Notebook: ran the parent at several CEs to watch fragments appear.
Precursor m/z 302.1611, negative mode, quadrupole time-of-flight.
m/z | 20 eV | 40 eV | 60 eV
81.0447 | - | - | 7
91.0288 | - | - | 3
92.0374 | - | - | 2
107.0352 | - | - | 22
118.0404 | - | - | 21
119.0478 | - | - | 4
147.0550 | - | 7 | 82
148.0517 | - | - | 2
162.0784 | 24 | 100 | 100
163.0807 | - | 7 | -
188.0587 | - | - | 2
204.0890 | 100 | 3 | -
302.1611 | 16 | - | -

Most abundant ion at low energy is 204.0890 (C9H10N5O-); at high energy it is 162.0784 (C7H8N5-).
- Adduct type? [M-H]-
- Give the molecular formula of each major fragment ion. 204.0890 C9H10N5O-; 162.0784 C7H8N5-; 118.0404 C6H4N3-
- Neutral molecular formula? C15H21N5O2
- In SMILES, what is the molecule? Cn1ccnc1-c1cc(NC(=O)CC2(O)CCCCC2)[nH]n1
